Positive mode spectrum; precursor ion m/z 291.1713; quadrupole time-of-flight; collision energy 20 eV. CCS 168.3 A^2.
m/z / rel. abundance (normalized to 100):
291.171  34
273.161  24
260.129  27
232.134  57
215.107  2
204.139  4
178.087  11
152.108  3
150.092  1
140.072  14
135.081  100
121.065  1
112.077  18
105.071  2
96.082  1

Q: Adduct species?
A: [M+H]+
Q: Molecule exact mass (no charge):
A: 290.1630
Q: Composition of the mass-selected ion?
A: C16H23N2O3+
Q: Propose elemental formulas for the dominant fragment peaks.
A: 273.161 C16H21N2O2+, 260.129 C15H18NO3+, 232.134 C14H18NO2+, 204.139 C13H18NO+, 178.087 C10H12NO2+, 140.072 C7H10NO2+, 135.081 C9H11O+, 112.077 C6H10NO+
Q: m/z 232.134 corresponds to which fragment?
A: C14H18NO2+
Q: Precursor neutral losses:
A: H2O (water) to 273.161, CH5N (methylamine) to 260.129
Q: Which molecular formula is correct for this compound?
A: C16H22N2O3
Q: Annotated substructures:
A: amide; methoxy; benzene ring
Q: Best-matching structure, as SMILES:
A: CNC(=O)C1(C(=O)NCCc2ccc(OC)cc2)CCC1
Q: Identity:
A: N1-[2-(4-methoxyphenyl)ethyl]-N'1-methylcyclobutane-1,1-dicarboxamide
